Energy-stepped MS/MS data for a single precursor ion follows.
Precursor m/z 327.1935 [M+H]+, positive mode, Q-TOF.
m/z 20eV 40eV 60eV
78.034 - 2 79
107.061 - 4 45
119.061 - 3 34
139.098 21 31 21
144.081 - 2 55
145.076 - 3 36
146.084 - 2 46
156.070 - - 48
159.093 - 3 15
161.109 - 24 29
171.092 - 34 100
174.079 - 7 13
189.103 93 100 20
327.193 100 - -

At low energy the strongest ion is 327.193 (C17H23N6O+), but at high energy 171.092 (C11H11N2+) outgrows it.
Write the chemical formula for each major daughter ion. 189.103 C11H13N2O+, 171.092 C11H11N2+, 161.109 C10H13N2+, 159.093 C10H11N2+, 156.070 C10H8N2+, 146.084 C9H10N2+, 145.076 C9H9N2+, 144.081 C10H10N+
What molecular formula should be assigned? C17H22N6O
Q: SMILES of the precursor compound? Cc1nnc(NC(=O)C2CN(c3ccccn3)CC2C)n1C1CC1
